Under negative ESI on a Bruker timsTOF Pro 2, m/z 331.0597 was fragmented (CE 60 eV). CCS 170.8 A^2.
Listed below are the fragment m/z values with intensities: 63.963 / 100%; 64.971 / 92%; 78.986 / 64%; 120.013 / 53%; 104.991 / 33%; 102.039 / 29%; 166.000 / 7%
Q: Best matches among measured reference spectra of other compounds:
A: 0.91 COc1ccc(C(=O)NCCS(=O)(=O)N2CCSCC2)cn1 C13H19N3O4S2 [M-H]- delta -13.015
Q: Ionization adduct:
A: [M-H]-
Q: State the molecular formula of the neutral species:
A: C13H17FN2O3S2
Q: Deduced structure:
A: O=C(NCCS(=O)(=O)N1CCSCC1)c1ccc(F)cc1
